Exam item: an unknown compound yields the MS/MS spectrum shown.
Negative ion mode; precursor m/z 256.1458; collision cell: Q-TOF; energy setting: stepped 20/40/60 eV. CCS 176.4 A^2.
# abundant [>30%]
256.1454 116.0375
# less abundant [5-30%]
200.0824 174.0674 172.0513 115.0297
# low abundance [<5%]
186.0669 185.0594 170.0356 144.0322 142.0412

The [M-H]- assignment implies a neutral mass of 256.1458 + 1.0073 = 257.1531 Da.
There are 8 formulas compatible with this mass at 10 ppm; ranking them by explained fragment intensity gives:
C15H19N3O +1.0 ppm, 100%
C7H21ClFN7 -0.1 ppm, 43%
C8H16FN9 +7.0 ppm, 40%
C10H19F4N3 +6.1 ppm, 14%
C12H20FN3O2 -3.4 ppm, 0%
Taking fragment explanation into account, C15H19N3O ranks highest (+1.0 ppm; RDBE 8).
Consistent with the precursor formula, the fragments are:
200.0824 C11H10N3O-, loss of C4H8
174.0674 C9H8N3O-, loss of C6H10
172.0513 C9H6N3O-, loss of C6H12
116.0375 C7H4N2-, loss of C8H14NO
115.0297 C7H3N2-, loss of C8H15NO
The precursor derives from N-methyl-N-[1-(1-methylcyclopropyl)ethyl]-1H-1,3-benzodiazole-5-carboxamide (C15H19N3O), SMILES CC(N(C)C(=O)c1ccc2[nH]cnc2c1)C1(C)CC1.
